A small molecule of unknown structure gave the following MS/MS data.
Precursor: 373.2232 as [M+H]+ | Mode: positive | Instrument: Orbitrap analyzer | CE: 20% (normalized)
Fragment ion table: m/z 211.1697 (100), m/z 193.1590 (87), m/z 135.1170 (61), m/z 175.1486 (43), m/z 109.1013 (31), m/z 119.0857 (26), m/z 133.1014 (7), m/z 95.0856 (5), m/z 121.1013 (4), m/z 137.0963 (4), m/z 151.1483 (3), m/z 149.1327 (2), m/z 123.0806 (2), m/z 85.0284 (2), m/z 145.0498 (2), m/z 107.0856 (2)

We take [M+H]+, so the intact neutral weighs 373.2232 - 1.0073 = 372.2159 Da.
Tolerance 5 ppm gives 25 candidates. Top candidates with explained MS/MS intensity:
C20H28N4O3 -0.6 ppm, 99%
C19H32O7 +3.0 ppm, 100%
C17H29FN4O4 -3.7 ppm, 100%
Result: C19H32O7 (+3.0 ppm, RDBE 4). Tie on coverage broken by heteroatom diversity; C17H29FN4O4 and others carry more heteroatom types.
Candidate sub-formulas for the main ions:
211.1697 C13H23O2+, loss of an anhydrohexose (C6H10O5)
193.1590 C13H21O+, loss of a hexose (C6H12O6)
175.1486 C13H19+, loss of C6H14O7
135.1170 C10H15+, loss of C9H18O7
109.1013 C8H13+, loss of C11H20O7
Bond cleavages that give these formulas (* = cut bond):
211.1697 *OC(C)CCC1C(C)=CC(=O)CC1(C)C
193.1590 *C(C)CCC1C(C)=CC(=O)CC1(C)C
So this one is 3,5,5-Trimethyl-4-[3-(beta-D-glucopyranosyloxy)butyl]-2-cyclohexene-1-one, C19H32O7, with SMILES CC1=CC(=O)CC(C)(C)C1CCC(C)OC1OC(CO)C(O)C(O)C1O.
Biosynthesis-based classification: Terpenoids; Apocarotenoids; Apocarotenoids(ε-)
